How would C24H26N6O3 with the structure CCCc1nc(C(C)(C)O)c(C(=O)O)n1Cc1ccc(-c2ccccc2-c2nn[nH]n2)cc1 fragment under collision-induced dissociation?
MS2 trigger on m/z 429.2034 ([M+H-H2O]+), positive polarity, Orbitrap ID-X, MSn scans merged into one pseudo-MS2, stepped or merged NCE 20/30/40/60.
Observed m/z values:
+++, 30-100%: [190.065	207.092 [C14H11N2+]]
++, 5-30%: [152.062 [C12H8+]	163.054 [C13H7+]	178.078	180.081	191.073	192.068	195.113 [C10H15N2O2+]	205.076 [C14H9N2+]	206.084 [C14H10N2+]	235.098 [C14H11N4+]]
